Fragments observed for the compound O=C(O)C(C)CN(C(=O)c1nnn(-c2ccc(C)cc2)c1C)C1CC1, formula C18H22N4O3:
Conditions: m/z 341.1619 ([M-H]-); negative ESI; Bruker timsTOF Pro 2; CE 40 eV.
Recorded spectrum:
mz, Abund
143.0748, 0.124
144.0820, 1.000
172.0883, 0.151
184.1003, 0.032
186.0802, 0.021
Collision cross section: 185.4
